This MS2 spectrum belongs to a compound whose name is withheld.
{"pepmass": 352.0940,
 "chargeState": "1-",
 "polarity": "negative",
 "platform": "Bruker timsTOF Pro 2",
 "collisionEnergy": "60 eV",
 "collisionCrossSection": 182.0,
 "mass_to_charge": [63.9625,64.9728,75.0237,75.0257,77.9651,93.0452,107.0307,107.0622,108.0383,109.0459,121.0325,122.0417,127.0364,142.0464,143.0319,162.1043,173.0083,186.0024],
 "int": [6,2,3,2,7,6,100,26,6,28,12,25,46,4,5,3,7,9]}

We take [M-H]-, so the intact neutral weighs 352.0940 + 1.0073 = 353.1013 Da.
Within 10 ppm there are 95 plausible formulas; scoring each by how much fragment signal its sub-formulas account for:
C17H21FNO2PS -0.5 ppm, 98%
C16H17F2N3O2S +0.9 ppm, 100%
C13H18F3N3O3S -2.3 ppm, 97%
No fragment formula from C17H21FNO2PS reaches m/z 93.0452, yet C16H17F2N3O2S explains it as C5H5N2-.
Formula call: C16H17F2N3O2S | +0.9 ppm | RDBE 9
Consistent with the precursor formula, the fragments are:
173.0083 C7H6FO2S-, loss of C9H10FN3
127.0364 C7H5F2-, loss of C9H11N3O2S
109.0459 C7H6F-, loss of C9H10FN3O2S
107.0307 C7H4F-, loss of C9H12FN3O2S
93.0452 C5H5N2-, loss of C11H11F2NO2S
77.9651 NO2S-, loss of C16H16F2N2
63.9625 O2S-, loss of C16H16F2N3
Fragment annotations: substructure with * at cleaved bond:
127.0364 *c1cc(C)c(F)cc1F
93.0452 *N(*)c1ccccn1
77.9651 *NS(*)(=O)=O
In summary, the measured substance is Cc1cc(S(=O)(=O)NC2CCN(c3ccccn3)C2)c(F)cc1F, of composition C16H17F2N3O2S.
